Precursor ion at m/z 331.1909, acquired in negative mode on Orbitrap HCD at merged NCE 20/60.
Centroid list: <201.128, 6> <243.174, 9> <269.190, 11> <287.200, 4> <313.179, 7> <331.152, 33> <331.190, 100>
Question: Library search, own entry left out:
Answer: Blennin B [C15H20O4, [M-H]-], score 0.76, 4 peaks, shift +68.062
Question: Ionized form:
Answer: [M-H]-
Question: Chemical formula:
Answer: C20H28O4
Question: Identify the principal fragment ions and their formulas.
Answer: 313.179 C20H25O3-; 269.190 C19H25O-; 243.174 C17H23O-
Question: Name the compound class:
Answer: Lipids and lipid-like molecules > Prenol lipids > Diterpenoids
Question: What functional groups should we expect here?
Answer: carboxylic acid
Question: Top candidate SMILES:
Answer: C=C1CC23CC1CCC2C1(C)CCCC(C)(C(=O)O)C1C3C(=O)O
Question: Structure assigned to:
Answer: Gibberellin A12
Question: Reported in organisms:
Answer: Lilium longiflorum, Pisum sativum, Pinus sylvestris, Oryza sativa
